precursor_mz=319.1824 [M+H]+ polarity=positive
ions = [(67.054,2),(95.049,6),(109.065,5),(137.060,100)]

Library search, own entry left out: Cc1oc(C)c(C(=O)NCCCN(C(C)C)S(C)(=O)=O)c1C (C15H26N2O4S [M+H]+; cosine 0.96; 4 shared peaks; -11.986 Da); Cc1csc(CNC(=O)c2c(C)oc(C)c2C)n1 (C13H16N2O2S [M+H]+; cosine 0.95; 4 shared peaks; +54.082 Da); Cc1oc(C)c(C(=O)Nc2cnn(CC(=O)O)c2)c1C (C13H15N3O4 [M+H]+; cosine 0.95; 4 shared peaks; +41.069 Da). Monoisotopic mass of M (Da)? 318.1744. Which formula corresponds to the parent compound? C18H23FN2O2. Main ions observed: 137.060 C8H9O2+; 109.065 C7H9O+; 95.049 C6H7O+. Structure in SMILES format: Cc1oc(C)c(C(=O)NCC(c2cccc(F)c2)N(C)C)c1C. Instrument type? Bruker timsTOF Pro 2. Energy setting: 40 eV. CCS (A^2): 179.3.
